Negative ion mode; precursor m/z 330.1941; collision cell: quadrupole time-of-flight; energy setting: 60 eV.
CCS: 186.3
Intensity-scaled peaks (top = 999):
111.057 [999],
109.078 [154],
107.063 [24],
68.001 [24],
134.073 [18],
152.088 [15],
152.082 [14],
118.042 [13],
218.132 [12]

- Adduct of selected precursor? [M-H]-
- Formula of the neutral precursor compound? C17H25N5O2
- Canonical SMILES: CC(C)c1nc(C(=O)N2CCCC(c3noc(C(C)C)n3)C2)c[nH]1
